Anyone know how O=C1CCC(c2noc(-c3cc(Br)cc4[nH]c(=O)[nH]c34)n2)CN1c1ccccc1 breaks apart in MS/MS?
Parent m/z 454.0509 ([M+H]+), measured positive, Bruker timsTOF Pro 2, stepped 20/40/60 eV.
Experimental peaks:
[454.052]=1.00 (C20H17BrN5O3+);[238.945]=0.74;[216.113]=0.38 (C12H14N3O+);[215.105]=0.04;[210.950]=0.16 (C7H4BrN2O+);[199.087]=0.36 (C12H11N2O+);[198.067]=0.06 (C11H8N3O+);[187.086]=0.05;[182.956]=0.19 (C6H4BrN2+);[172.087]=0.11 (C10H10N3+);[171.092]=0.05;[157.076]=0.23;[132.081]=0.07 (C9H10N+);[113.071]=0.13;[106.065]=0.97 (C7H8N+);[104.050]=0.07 (C7H6N+);[77.038]=0.10 (C6H5+)
